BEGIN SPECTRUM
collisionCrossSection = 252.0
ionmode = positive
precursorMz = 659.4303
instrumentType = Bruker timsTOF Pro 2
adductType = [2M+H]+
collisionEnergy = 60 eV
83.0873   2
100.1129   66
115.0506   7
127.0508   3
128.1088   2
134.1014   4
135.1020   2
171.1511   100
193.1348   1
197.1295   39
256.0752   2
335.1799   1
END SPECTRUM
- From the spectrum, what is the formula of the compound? C19H27N3O2
- Inferred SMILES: CC(NC(=O)NC1Cc2ccccc2C1)C(=O)N1CCCCC1C
